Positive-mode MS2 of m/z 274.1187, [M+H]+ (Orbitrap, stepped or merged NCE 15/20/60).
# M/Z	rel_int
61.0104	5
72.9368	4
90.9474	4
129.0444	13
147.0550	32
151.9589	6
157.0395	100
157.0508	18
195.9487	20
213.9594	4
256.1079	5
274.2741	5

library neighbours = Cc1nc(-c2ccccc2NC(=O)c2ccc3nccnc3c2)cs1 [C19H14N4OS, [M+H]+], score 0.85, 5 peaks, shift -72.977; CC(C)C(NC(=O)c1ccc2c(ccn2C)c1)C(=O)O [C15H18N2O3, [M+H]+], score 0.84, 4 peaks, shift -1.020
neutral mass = 273.1113
formula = C14H15N3O3
fragments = 256.1079 C14H14N3O2+; 157.0395 C9H5N2O+; 129.0444 C8H5N2+
groups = carboxylic acid; amide; benzene ring
smiles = c1(C(=O)NCCCCC(=O)O)ccc2nccnc2c1
